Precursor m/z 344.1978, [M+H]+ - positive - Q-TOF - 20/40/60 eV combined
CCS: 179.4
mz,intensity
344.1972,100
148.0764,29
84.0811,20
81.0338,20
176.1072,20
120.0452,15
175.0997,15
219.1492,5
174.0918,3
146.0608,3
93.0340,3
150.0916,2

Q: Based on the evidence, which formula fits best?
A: C19H25N3O3
Q: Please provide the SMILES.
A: CCN1CC(CN(C)CC(=O)NCc2ccco2)Oc2ccccc21
